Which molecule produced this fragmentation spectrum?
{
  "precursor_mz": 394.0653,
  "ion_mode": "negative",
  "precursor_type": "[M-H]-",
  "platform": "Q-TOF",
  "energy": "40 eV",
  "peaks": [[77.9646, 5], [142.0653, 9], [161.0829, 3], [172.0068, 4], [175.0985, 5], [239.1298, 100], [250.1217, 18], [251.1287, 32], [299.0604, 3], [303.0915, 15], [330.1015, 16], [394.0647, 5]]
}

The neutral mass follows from [M-H]- as 394.0653 + 1.0073 = 395.0726 Da.
A 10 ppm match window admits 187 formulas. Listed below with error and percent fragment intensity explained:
C16H23Cl2NO4S +0.2 ppm, 100%
C15H23ClNO5PS +0.7 ppm, 100%
C15H17N5O4S2 +1.0 ppm, 100%
C12H18FN5O5S2 -1.9 ppm, 100%
Rather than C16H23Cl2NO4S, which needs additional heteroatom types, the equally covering C15H17N5O4S2 is selected (+1.0 ppm, RDBE 10).
Diagnostic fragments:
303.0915 C14H15N4O2S-, loss of CHNO2S
299.0604 C14H11N4O2S-, loss of CH5NO2S
175.0985 C9H11N4-, loss of C6H5NO4S2
161.0829 C8H9N4-, loss of C7H7NO4S2
77.9646 NO2S-, loss of C15H16N4O2S
Rough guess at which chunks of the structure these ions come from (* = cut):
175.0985 *Nc1ccc2nnc(C(C)C)n2c1
77.9646 *S(N)(=O)=O
It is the C15H17N5O4S2 compound drawn as c1(S(=O)(=O)Nc2ccc3nnc(C(C)C)n3c2)ccc(S(N)(=O)=O)cc1.
